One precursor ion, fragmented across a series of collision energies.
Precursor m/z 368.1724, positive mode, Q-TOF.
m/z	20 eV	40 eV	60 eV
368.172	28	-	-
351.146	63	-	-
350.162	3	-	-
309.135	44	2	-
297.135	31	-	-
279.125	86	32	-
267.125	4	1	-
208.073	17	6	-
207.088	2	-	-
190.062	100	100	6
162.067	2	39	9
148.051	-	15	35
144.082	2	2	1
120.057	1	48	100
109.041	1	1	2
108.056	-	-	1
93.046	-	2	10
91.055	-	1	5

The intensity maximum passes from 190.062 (C9H8N3O2+) at low energy to 120.057 (C6H6N3+) at high energy.
{"adduct": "[M+H]+", "fragments": "351.146 C19H19N4O3+, 309.135 C17H17N4O2+, 297.135 C16H17N4O2+, 279.125 C16H15N4O+, 190.062 C9H8N3O2+, 162.067 C8H8N3O+, 148.051 C7H6N3O+, 120.057 C6H6N3+", "formula": "C19H21N5O3", "smiles": "Cc1cccc(N(CCC(N)=O)C(=O)c2nc(-c3cnn(C)c3)oc2C)c1"}
